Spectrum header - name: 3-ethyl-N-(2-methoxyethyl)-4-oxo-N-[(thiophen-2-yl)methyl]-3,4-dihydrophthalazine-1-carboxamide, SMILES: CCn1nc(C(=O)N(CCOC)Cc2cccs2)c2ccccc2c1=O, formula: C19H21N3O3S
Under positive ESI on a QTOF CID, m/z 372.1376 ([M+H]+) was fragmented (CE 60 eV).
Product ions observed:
high at m/z 97.011 [C5H5S+].
mid at m/z 99.007, 130.030 [C8H4NO+].
low at m/z 102.035, 145.040 [C8H5N2O+].
